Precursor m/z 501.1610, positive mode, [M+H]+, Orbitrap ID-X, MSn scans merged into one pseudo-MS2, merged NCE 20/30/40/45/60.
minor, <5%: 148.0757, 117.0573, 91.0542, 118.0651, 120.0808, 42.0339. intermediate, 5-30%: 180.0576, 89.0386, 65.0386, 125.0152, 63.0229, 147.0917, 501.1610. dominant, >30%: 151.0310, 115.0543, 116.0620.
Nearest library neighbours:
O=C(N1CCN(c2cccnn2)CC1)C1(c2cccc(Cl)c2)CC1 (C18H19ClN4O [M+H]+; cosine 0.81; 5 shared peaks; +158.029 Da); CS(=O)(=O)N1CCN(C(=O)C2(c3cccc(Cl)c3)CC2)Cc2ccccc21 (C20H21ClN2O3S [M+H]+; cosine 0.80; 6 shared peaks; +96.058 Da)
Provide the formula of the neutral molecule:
C26H29ClN2O4S
Which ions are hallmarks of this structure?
125.0152 = chlorobenzyl; 91.0542 = benzyl/tropylium
Total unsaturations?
13
Predicted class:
Benzenoids > Benzene and substituted derivatives > Sulfanilides
Identified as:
kn-93
Structure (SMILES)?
COc1ccc(S(=O)(=O)N(CCO)c2ccccc2CN(C)CC=Cc2ccc(Cl)cc2)cc1
